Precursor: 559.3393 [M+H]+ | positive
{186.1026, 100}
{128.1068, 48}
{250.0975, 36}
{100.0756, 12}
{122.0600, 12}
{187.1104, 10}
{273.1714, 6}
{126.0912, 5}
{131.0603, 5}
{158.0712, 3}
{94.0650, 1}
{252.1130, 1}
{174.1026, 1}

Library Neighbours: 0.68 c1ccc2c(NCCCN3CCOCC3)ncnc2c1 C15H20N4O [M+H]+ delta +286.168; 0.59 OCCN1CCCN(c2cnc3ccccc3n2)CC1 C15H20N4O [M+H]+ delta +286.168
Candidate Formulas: C32H42N6O3 (+0.3 ppm), C24H43F5N6O3 (+0.6 ppm), C27H52ClFO8 (-2.6 ppm), C36H46O5 (-4.5 ppm), C27H48FN4O5P (-4.7 ppm); 107 CHNOPSFCl formulas within 5 ppm
Formula: C32H42N6O3
Precursor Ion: C32H43N6O3+
Diagnostic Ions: 100.0756 = methylene-morpholinium
Smiles: Cc1ccc(CCCO)c(NCc2ccc3nc(NCCCN4CCOCC4)n(Cc4nc(C)ccc4O)c3c2)c1
Instrument: Orbitrap ID-X
Collision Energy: NCE 60
